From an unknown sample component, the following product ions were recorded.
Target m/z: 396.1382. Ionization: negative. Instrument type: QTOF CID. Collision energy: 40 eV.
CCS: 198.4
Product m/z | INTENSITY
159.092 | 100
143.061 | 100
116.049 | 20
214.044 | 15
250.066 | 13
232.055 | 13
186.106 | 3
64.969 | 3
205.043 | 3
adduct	[M-H]-
formula	C21H23N3O3S
groups	sulfonamide, benzene ring, pyrazole
smiles	CC(NS(=O)(=O)CCc1ccc2c(c1)CCO2)c1cccc(-n2cccn2)c1
